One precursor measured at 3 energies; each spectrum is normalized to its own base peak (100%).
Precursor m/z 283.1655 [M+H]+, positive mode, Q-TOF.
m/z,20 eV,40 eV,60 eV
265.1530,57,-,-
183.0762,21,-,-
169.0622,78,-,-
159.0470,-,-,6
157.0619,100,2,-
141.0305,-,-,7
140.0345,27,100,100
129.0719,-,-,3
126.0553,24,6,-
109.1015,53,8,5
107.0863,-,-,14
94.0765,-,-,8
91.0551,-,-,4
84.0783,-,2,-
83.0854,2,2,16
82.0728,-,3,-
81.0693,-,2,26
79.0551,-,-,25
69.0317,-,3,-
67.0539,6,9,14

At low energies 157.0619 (C6H9N2O3+) dominates the spectrum; 140.0345 (C6H6NO3+) does so at high energies.
{"fragments": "265.1530 C14H21N2O3+; 183.0762 C8H11N2O3+; 169.0622 C7H9N2O3+; 157.0619 C6H9N2O3+; 140.0345 C6H6NO3+; 126.0553 C6H8NO2+; 109.1015 C8H13+; 107.0863 C8H11+", "formula": "C14H22N2O4", "smiles": "COCc1cc(C(=O)NCC(O)C2CCCCC2)no1", "name": "N-(2-cyclohexyl-2-hydroxyethyl)-5-(methoxymethyl)-1,2-oxazole-3-carboxamide"}
